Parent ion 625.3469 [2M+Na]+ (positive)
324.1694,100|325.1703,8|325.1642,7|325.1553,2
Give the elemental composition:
C17H23N3O2
The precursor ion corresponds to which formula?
C34H46N6NaO4+
MS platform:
Bruker timsTOF Pro 2
Which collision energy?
20 eV
CCS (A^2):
246.8
